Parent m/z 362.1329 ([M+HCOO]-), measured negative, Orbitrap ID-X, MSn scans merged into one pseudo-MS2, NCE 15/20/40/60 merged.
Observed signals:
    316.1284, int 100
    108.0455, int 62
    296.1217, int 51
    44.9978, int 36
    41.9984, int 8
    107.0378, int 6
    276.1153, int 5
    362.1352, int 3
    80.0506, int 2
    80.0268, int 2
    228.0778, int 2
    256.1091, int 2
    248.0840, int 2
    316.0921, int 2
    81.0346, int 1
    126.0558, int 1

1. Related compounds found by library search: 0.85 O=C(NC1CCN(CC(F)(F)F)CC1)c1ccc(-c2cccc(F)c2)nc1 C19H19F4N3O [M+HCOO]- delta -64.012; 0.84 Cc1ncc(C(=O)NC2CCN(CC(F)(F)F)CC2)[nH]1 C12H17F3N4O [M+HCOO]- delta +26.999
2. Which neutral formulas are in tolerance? C14H18F3N3O2 (-1.3 ppm), C11H25ClFN3O2S (+2.2 ppm), C17H20FN3S (-4.7 ppm); 20 CHNOPSFCl formulas within 5 ppm
3. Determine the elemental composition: C14H18F3N3O2
4. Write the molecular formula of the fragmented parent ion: C15H19F3N3O4-
5. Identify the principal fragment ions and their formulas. 316.1284 C14H17F3N3O2-, 296.1217 C14H16F2N3O2-, 108.0455 C6H6NO-
6. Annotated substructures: amide, tertiary amine, pyridine, piperidine, trifluoromethyl
7. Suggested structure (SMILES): Cn1cc(C(=O)NC2CCN(CC(F)(F)F)CC2)ccc1=O
